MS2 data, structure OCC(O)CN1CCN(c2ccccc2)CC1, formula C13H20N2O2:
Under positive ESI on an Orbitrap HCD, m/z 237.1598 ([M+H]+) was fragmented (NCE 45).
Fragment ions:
Dominant (over 30%) | 120.0808, 160.0995, 70.0651, 132.0808, 118.0863, 237.1600, 84.0808
Intermediate (5 to 30%) | 56.0495, 175.1233, 104.0495, 100.0757, 118.0652, 189.1388, 159.0918, 74.0600, 163.1231, 58.0652
Minor (up to 5%) | 146.0965, 219.1495, 57.0335
